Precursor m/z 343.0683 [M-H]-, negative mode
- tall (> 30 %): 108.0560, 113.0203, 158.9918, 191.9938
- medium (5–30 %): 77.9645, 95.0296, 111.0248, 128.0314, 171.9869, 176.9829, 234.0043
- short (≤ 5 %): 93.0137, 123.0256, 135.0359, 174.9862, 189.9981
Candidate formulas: C13H14F2N4O3S (+0.3 ppm), C15H18ClFN2O2S (-1.7 ppm), C9H16F4O9 (+7.4 ppm), C21H13FN2S (-8.1 ppm), C18H14ClFN2O2 (+8.1 ppm); 108 CHNOPSFCl formulas within 10 ppm. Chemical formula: C13H14F2N4O3S. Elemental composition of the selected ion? C13H13F2N4O3S-. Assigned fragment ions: 234.0043 C8H6F2NO3S-, 191.9938 C6H4F2NO2S-, 176.9829 C6H3F2O2S-, 171.9869 C6H3FNO2S-, 158.9918 C6H4FO2S-, 113.0203 C6H3F2-, 108.0560 C5H6N3-, 95.0296 C6H4F-. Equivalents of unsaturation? 8. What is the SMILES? c1(F)c(F)cccc1S(=O)(=O)NCC1CCC(c2ncn[nH]2)O1. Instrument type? Bruker timsTOF Pro 2. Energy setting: 40 eV. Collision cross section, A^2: 169.3.
